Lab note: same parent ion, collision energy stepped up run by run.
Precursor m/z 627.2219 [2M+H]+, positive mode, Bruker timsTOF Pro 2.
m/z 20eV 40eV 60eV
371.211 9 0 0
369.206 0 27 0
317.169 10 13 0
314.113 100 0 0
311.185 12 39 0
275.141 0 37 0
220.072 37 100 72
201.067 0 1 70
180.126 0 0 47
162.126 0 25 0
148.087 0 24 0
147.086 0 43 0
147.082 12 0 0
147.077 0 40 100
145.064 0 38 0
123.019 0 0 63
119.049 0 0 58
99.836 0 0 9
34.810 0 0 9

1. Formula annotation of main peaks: 314.113 C16H16N3O4+; 220.072 C10H10N3O3+; 148.087 C8H10N3+; 147.082 C10H11O+; 145.064 C10H9O+; 123.019 C5H3N2O2+; 119.049 C8H7O+
2. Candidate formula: C16H15N3O4
3. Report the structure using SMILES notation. O=C(O)c1cnc(C(=O)N2CCCC2c2ccc(O)cc2)cn1
